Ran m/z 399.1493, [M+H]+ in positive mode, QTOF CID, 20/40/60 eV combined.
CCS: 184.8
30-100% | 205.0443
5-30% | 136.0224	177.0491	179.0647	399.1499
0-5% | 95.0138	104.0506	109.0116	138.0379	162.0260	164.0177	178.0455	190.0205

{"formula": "C20H22N4O3S", "smiles": "Cc1nc(-c2cc(C(=O)NC3CCN(C(=O)c4ccco4)CC3)n(C)c2)cs1"}
